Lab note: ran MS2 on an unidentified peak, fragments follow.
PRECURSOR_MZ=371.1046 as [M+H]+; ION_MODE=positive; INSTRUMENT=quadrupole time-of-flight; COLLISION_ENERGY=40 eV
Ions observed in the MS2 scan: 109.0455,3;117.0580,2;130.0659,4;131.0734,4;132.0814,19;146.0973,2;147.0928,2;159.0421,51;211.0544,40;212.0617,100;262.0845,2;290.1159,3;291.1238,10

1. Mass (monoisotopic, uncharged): 370.0963
2. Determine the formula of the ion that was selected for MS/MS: C17H18F3N2O2S+
3. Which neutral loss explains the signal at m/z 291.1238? H2NO2S
4. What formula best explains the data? C17H17F3N2O2S
5. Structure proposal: NS(=O)(=O)c1ccc2c(c1)N(Cc1ccccc1C(F)(F)F)CCC2
